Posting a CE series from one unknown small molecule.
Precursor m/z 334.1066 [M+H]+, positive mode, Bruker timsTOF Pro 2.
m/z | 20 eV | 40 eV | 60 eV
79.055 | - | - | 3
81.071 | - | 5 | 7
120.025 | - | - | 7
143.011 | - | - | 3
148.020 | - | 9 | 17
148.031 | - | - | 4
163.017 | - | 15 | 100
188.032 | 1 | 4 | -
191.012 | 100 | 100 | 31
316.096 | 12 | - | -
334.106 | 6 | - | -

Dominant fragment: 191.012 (C8H3F4O+) at low energy, 163.017 (C7H3F4+) at high energy.
For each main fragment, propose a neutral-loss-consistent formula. 316.096 C15H14F4NO2+, 191.012 C8H3F4O+, 163.017 C7H3F4+. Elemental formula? C15H15F4NO3. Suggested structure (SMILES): O=C(NC1CCC(C(=O)O)CC1)c1ccc(F)cc1C(F)(F)F. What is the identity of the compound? 4-[4-fluoro-2-(trifluoromethyl)benzamido]cyclohexane-1-carboxylic acid.
